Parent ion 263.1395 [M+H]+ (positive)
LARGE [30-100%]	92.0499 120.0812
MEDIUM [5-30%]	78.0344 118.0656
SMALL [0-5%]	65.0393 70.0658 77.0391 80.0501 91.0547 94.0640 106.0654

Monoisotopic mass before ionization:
262.1317
Possible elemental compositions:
C14H18N2O3 (+1.8 ppm), C9H19ClN6O (+5.1 ppm), C13H23ClO3 (-5.1 ppm), C12H15FN6 (-7.6 ppm), C7H15FN8O2 (+7.7 ppm); 13 CHNOPSFCl formulas within 10 ppm
From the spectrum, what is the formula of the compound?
C14H18N2O3
Major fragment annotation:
120.0812 C8H10N+, 92.0499 C6H6N+, 78.0344 C5H4N+
Key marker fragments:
70.0658 = pyrrolinium (proline/pyrrolidine immonium)
Output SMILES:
O=C(O)C1CCCN1C(=O)CCCc1ccccn1
Instrument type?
Bruker timsTOF Pro 2
Collision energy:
60 eV
CCS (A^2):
157.4
